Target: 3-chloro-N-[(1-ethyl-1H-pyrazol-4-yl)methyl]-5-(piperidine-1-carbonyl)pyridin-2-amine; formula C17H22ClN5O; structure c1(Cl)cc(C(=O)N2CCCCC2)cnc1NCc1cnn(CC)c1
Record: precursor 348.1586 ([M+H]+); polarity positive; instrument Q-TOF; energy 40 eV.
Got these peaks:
Large, over 30% at m/z 109.0769.
Medium, 5 to 30% at m/z 81.0451 / 97.0768 / 252.0906 / 84.0810 / 169.0169.
Small, up to 5% at m/z 155.0012 / 167.0013 / 69.0448.
CCS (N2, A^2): 193.7
